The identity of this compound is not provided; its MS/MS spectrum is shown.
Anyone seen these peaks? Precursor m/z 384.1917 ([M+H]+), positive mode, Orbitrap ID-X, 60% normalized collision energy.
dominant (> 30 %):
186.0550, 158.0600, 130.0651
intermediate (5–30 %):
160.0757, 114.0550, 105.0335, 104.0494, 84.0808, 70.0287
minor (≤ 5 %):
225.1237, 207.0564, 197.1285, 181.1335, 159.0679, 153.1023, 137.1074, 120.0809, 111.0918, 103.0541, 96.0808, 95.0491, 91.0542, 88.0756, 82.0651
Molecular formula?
C21H25N3O4
Resolved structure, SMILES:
Cc1nc(-c2ccccc2)oc1C(=O)N1CCCCC1C(=O)N1CCOCC1
